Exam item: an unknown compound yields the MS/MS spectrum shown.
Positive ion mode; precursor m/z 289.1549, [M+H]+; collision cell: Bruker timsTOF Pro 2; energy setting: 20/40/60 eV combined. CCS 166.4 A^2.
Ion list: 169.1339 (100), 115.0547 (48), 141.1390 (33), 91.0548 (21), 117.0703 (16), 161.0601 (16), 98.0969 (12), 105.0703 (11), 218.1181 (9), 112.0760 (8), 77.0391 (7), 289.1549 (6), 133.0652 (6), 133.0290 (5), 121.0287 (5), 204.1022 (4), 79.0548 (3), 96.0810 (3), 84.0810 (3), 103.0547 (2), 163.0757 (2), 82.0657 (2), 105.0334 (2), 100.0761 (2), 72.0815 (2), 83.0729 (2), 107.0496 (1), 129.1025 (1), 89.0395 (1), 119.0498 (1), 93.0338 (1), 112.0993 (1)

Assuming [M+H]+, what neutral mass results? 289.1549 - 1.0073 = 288.1476 Da.
Accurate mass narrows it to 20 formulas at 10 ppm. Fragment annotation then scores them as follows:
C16H20N2O3 +0.8 ppm, 99%
C10H21N6O2P +4.4 ppm, 78%
C9H17FN8O2 +6.2 ppm, 83%
best_formula=C16H20N2O3 ppm_error=+0.8 rdbe=8
Observed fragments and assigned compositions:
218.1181 C13H16NO2+, loss of C3H5NO
161.0601 C10H9O2+, loss of C6H12N2O
117.0703 C9H9+, loss of C7H12N2O3
115.0547 C9H7+, loss of C7H14N2O3
105.0703 C8H9+, loss of C8H12N2O3
98.0969 C6H12N+, loss of C10H9NO3
91.0548 C7H7+, loss of C9H14N2O3
Observed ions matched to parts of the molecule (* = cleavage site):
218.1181 *CN(C(=O)c1ccccc1OC1CC1)C(*)C
161.0601 *C(=O)c1ccccc1OC1CC1
Verdict: CC1C(=O)N(C)CCN1C(=O)c1ccccc1OC1CC1 (formula C16H20N2O3).
